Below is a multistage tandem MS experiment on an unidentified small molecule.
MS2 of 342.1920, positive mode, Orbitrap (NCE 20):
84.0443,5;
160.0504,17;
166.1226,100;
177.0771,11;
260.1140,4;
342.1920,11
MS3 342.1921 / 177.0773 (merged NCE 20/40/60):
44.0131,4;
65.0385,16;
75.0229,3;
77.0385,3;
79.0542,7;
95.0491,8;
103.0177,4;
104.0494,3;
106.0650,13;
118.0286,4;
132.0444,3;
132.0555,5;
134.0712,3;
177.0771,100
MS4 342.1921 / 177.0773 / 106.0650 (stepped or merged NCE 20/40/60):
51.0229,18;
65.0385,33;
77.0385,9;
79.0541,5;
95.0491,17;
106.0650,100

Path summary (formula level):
C18H24N5O2+, minus C10H15NO gives C8H9N4O+, minus CHN3O gives C7H8N+
adduct: [M+H]+
formula: C18H23N5O2
smiles: Cn1nnc2cc(C(=O)NC3CC(=O)N(C4CCCCC4)C3)ccc21
